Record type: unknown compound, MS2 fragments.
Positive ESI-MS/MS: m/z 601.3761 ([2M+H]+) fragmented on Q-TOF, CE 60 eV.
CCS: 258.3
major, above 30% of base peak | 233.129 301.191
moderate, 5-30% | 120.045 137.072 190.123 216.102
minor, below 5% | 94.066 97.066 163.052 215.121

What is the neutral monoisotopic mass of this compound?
300.1838
Give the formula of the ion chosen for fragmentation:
C36H49N4O4+
Note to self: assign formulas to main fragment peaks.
301.191 C18H25N2O2+; 233.129 C13H17N2O2+; 216.102 C13H14NO2+; 190.123 C12H16NO+; 120.045 C7H6NO+
Annotation, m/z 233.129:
C13H17N2O2+
What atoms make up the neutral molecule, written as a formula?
C18H24N2O2
Determine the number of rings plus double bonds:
8
Predicted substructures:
amide; benzene ring
Compound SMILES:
CC1(C)CC1C(=O)Nc1ccc(C(=O)NC2CCCC2)cc1
